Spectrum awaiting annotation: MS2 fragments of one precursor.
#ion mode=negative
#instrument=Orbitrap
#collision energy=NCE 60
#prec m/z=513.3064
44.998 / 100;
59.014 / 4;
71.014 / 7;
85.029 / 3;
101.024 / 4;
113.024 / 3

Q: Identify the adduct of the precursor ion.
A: [M+HCOO]-
Q: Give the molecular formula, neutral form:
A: C26H44O7
Q: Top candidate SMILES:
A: CC1(O)CC23CCC4C(C)(C)C(OC5OC(CO)C(O)C(O)C5O)CCC4(C)C2CCC1C3
